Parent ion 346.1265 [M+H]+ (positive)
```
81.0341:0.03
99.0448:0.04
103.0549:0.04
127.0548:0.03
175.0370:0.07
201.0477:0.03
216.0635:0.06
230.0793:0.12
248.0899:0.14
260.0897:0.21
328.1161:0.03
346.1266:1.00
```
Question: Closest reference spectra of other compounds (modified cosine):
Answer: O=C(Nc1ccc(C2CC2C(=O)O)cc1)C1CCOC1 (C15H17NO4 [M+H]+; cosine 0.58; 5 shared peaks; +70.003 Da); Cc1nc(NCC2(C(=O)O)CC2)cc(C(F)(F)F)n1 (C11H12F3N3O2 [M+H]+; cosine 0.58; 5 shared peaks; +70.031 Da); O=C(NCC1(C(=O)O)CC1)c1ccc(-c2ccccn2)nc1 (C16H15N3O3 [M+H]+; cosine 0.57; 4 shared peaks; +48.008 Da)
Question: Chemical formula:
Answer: C16H18F3NO4
Question: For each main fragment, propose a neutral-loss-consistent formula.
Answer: 260.0897 C12H13F3NO2+, 248.0899 C11H13F3NO2+, 230.0793 C11H11F3NO+, 216.0635 C10H9F3NO+, 175.0370 C8H6F3O+
Question: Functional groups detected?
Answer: carboxylic acid; tertiary amine; benzene ring; morpholine; trifluoromethyl
Question: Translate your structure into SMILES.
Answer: O=C(O)C1(CN2CCOC(c3cccc(OC(F)(F)F)c3)C2)CC1
Question: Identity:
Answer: 1-({2-[3-(trifluoromethoxy)phenyl]morpholin-4-yl}methyl)cyclopropane-1-carboxylic acid
Question: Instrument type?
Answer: Bruker timsTOF Pro 2
Question: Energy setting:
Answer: 20/40/60 eV combined
Question: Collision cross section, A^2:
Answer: 179.2
